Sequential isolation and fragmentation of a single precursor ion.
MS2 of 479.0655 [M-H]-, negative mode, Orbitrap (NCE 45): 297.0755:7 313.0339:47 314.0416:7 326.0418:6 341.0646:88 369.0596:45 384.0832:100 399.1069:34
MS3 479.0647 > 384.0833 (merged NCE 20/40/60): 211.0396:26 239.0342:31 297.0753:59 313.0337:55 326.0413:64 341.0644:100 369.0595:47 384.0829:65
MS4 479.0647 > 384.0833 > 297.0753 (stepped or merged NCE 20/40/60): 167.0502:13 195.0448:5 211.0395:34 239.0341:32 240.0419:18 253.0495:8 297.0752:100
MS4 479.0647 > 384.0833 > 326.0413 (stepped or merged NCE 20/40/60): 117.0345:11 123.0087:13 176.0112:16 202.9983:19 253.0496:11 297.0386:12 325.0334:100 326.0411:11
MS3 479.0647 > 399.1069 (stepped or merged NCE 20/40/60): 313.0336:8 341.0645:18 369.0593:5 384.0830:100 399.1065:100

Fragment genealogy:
C21H19O11S- -(CH3O3S)-> C20H16O8- -(C3H3O3)-> C17H13O5-
C21H19O11S- -(CH3O3S)-> C20H16O8- -(C3H6O)-> C17H10O7-
C21H19O11S- -(O3S)-> C21H19O8-
FORMULA	C21H20O11S
CLASS	Benzopyrans / 1-benzopyrans
SMILES	COc1c2c(c(O)c3c(=O)c4c(OC)c(OS(=O)(=O)O)ccc4oc13)C1CCCC(C)(O2)O1
